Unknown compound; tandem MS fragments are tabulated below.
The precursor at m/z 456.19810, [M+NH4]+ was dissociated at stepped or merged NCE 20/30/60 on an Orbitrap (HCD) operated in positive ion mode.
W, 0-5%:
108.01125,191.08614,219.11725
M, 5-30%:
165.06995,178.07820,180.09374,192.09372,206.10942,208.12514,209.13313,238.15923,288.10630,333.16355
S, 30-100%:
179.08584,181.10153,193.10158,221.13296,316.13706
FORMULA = C21H30N2O4S2
SMILES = CC(CNS(=O)(=O)C(C)C)c1ccc(-c2ccc(CCNS(C)(=O)=O)cc2)cc1
NAME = Mibampator
